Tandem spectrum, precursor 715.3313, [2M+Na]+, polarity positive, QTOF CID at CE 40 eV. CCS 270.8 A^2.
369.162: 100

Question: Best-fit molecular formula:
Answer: C19H26N2O2S
